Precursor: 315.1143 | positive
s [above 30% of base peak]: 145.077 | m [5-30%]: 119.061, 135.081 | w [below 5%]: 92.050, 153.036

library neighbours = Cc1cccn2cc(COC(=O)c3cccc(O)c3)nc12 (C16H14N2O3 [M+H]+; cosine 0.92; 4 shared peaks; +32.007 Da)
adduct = [M+H]+
neutral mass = 314.1067
candidate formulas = C18H19O3P (-0.5 ppm), C17H15FN2O3 (+1.1 ppm), C17H18ClF3 (+6.7 ppm); 53 CHNOPSFCl formulas within 10 ppm
formula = C17H15FN2O3
precursor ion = C17H16FN2O3+
smiles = COc1ccc(C(=O)OCc2cn3cc(C)ccc3n2)cc1F
instrument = Bruker timsTOF Pro 2
collision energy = 40 eV
ccs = 176.7
